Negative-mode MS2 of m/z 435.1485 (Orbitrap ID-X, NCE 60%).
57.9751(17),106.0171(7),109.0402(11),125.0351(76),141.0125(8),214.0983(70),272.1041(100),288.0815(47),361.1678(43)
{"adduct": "[M-H]-", "candidate_formulas": "C15H28N6O5S2 (-1.1 ppm), C26H20F4N2 (-1.1 ppm), C17H29ClN4O5S (+2.4 ppm), C23H24N4O3S (-2.6 ppm); 109 CHNOPSFCl formulas within 5 ppm", "formula": "C23H24N4O3S", "precursor_ion": "C23H23N4O3S-", "groups": "amide, thioether, benzene ring, pyrimidine", "smiles": "Cc1ccc(NC(=O)c2cnc(SCC(=O)NCc3ccccc3)n(C)c2=O)cc1C"}
